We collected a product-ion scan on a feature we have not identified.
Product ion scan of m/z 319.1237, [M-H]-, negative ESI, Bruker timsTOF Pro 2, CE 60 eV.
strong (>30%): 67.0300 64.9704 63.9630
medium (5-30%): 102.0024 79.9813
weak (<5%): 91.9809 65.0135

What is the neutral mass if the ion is [M-H]-? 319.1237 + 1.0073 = 320.1310 Da.
Against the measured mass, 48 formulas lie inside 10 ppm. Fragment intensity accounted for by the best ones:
C15H20N4O2S +0.9 ppm, 100%
C12H21FN4O3S -2.7 ppm, 100%
C13H25N2O3PS -4.3 ppm, 100%
C14H25ClN2O2S -4.8 ppm, 100%
Parsimony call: C15H20N4O2S (+0.9 ppm, RDBE 8) beats C12H21FN4O3S, which covers the fragments equally but needs more heteroatom kinds.
The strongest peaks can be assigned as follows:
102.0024 C3H4NOS-, loss of C12H15N3O
79.9813 H2NO2S-, loss of C15H17N3
67.0300 C3H3N2-, loss of C12H16N2O2S
64.9704 HO2S-, loss of C15H18N4
63.9630 O2S-, loss of C15H19N4
These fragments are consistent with N-[3-(1H-pyrazol-1-yl)propyl]-1,2,3,4-tetrahydroisoquinoline-2-sulfonamide, C15H20N4O2S (c1ccn(CCCNS(=O)(=O)N2CCc3ccccc3C2)n1).
